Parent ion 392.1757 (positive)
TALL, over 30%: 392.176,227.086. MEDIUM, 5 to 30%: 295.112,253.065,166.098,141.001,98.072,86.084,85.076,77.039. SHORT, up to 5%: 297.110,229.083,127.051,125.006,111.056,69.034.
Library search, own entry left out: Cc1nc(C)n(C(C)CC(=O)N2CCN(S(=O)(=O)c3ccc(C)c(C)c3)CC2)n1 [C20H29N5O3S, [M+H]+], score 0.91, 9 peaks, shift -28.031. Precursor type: [M+H]+. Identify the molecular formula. C18H25N5O3S. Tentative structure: Cc1nc(C)n(C(C)CC(=O)N2CCN(S(=O)(=O)c3ccccc3)CC2)n1. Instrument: Bruker timsTOF Pro 2. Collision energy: 20/40/60 eV combined. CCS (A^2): 182.2.
